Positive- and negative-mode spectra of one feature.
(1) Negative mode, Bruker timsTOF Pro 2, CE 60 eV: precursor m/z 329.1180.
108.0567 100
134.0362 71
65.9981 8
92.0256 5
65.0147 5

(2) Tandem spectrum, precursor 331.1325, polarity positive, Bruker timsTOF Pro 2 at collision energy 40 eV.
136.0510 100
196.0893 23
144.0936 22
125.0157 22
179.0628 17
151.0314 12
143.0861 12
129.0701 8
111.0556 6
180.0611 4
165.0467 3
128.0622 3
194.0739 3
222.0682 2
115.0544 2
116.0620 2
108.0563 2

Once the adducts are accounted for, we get 330.1253 from 329.1180 as [M-H]-, 330.1252 from 331.1325 as [M+H]+.
{"formula": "C17H19ClN4O", "fragments": "from the [M-H]- precursor, 134.0362 C6H4N3O-; 108.0567 C5H6N3-; 92.0256 C4H2N3-; 65.9981 C3NO-; 65.0147 C3HN2-", "smiles": "Cc1nnccc1NC(=O)N1CCC(c2cccc(Cl)c2)CC1"}
